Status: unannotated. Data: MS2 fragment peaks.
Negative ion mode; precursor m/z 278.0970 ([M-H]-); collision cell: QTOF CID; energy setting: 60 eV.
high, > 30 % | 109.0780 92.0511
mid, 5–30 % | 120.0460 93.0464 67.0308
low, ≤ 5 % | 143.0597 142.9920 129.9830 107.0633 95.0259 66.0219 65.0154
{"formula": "C13H17N3O2S", "smiles": "c1cccc(C)c1NS(=O)(=O)c1cnn(C(C)C)c1", "name": "N-(2-methylphenyl)-1-(propan-2-yl)-1H-pyrazole-4-sulfonamide"}
